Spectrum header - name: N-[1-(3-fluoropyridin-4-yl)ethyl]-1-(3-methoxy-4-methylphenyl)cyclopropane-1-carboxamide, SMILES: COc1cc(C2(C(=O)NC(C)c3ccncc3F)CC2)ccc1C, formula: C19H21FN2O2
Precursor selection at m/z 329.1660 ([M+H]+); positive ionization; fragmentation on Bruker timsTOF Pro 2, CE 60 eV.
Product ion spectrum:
* (91.055, 53)
* (98.041, 72)
* (103.055, 59)
* (105.070, 87)
* (122.061, 53)
* (128.063, 39)
* (131.050, 95)
* (146.073, 100)
